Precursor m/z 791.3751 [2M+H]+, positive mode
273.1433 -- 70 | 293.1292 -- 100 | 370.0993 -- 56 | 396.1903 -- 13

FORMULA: C22H25N3O4
RDBE: 12
GROUPS: amide, benzene ring, morpholine, furan
SMILES: c1ccc2c(C(=O)N3CCOCC3c3ccc(C)o3)nn(CC(C)C)c(=O)c2c1
INSTRUMENT: Bruker timsTOF Pro 2
COLLISION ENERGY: 40 eV
CCS: 255.8
